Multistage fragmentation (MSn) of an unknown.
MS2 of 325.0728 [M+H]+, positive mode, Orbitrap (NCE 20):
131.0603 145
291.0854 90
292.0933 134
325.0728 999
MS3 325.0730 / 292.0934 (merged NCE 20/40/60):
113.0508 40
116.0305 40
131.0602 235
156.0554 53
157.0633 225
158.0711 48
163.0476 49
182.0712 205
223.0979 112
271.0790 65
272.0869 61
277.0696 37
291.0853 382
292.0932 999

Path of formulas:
C14H12F3N4S+, minus HS gives C14H11F3N4+
1. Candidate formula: C14H11F3N4S
2. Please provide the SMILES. C(F)(F)(F)c1cc(C)nc(SCc2nc3ccccc3[nH]2)n1
